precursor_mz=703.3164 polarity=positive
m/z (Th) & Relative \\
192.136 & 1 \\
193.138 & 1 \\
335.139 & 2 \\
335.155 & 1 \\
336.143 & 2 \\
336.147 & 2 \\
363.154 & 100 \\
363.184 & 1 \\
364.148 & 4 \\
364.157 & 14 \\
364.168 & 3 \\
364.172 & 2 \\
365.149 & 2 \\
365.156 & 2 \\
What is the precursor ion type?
[2M+Na]+
Molecular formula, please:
C17H20N6O2
Which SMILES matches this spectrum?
O=C(NC1CC1)c1ccc(CN(C(=O)Cn2cnnn2)C2CC2)cc1
Instrument:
Bruker timsTOF Pro 2
Energy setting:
20/40/60 eV combined
CCS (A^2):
257.8
